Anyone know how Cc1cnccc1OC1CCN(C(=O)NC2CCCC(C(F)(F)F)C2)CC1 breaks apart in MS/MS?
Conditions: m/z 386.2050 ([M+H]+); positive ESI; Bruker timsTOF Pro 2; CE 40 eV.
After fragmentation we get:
# > 30 %
84.081 110.061
# 5–30 %
277.154
CCS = 193.2
